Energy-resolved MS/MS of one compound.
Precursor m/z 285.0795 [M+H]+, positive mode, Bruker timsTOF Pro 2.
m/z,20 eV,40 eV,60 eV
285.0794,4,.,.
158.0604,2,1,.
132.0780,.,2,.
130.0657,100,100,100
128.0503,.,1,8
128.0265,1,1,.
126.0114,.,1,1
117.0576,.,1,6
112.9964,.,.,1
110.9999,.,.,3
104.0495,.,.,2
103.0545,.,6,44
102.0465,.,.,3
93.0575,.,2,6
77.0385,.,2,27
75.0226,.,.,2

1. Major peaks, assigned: 130.0657 C9H8N+, 77.0385 C6H5+
2. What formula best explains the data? C16H13ClN2O
3. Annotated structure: O=C(Cc1c[nH]c2ccccc12)Nc1cccc(Cl)c1
